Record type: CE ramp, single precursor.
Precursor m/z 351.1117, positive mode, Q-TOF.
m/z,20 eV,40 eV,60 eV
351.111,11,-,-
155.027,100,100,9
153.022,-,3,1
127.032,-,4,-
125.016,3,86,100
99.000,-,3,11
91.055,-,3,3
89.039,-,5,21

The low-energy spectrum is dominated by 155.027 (C8H8ClO+), the high-energy spectrum by 125.016 (C7H6Cl+).
Q: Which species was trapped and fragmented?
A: [M+H]+
Q: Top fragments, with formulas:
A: 155.027 C8H8ClO+; 125.016 C7H6Cl+; 99.000 C5H4Cl+; 89.039 C7H5+
Q: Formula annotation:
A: C17H19ClN2O4
Q: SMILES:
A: COc1cc(Cl)ccc1Cn1cc(C2OCCCC2C(=O)O)cn1
